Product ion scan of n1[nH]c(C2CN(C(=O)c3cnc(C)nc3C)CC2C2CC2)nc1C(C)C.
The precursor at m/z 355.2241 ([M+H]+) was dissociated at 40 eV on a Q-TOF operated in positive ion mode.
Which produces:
large: m/z 135.0560 [C7H7N2O+]
medium: m/z 107.0611 [C6H7N2+],192.1506 [C11H18N3+],221.1768 [C12H21N4+]
small: m/z 80.0500 [C5H6N+],94.0294,137.0718 [C7H9N2O+],219.1609 [C12H19N4+]
CCS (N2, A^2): 189.2
